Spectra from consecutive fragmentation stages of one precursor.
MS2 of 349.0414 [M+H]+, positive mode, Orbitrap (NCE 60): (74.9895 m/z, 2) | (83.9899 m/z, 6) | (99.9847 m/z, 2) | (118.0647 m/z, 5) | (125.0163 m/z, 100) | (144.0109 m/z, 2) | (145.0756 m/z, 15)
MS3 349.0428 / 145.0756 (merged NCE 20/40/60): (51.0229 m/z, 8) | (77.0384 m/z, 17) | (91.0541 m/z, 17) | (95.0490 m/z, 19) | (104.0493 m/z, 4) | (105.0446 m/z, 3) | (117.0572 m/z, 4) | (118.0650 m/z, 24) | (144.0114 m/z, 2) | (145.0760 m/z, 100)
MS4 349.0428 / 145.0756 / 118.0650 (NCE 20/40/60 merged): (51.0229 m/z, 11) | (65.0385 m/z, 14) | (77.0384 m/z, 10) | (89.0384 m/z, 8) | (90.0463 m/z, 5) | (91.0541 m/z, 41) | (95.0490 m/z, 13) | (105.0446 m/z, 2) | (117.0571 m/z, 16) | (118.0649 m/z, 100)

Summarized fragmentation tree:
C14H13N4O3S2+, minus C5H4N2O3S2 gives C9H9N2+, minus CHN gives C8H8N+
Q: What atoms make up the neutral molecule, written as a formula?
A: C14H12N4O3S2
Q: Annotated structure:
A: Cc1ncc(C(=O)NS(=O)(=O)c2cnn(-c3ccccc3)c2)s1
